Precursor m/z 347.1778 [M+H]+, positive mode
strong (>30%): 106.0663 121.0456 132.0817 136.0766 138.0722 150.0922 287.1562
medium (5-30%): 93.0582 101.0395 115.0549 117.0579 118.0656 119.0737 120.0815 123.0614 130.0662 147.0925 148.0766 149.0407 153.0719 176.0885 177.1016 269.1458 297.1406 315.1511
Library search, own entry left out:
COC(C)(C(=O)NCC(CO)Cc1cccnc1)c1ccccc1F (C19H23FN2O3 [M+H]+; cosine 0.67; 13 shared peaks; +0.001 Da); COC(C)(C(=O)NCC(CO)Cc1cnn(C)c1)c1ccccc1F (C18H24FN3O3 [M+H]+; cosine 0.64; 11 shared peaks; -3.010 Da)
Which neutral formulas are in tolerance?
C10H26N4O9 (+1.6 ppm), C11H22N8O5 (-2.3 ppm), C19H26N2O2S (-2.8 ppm), C19H23FN2O3 (+3.6 ppm), C14H24ClFN6O (+6.1 ppm); 55 CHNOPSFCl formulas within 10 ppm
Identify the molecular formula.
C19H23FN2O3
From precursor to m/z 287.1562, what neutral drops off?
C2H4O2
List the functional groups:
amide; alcohol; methoxy; benzene ring; pyridine; aryl fluoride
Candidate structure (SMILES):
COC(C)(C(=O)NCC(CO)Cc1ccncc1)c1ccccc1F
Instrument:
Bruker timsTOF Pro 2
Collision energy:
40 eV
